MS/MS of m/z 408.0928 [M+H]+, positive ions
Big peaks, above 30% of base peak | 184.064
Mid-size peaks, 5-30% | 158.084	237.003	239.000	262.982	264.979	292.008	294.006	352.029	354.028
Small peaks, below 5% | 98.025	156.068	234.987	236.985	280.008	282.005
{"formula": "C18H22BrN3O3", "fragments": "352.029 C14H15BrN3O3+; 262.982 C11H8BrN2O+; 184.064 C11H8N2O+", "neutral_losses": "C4H8 (butene) to 352.029", "smiles": "Cc1cc(C(=O)NCCC(=O)OC(C)(C)C)nn1-c1ccc(Br)cc1", "instrument": "Bruker timsTOF Pro 2", "collision_energy": "40 eV", "ccs": "198.1"}
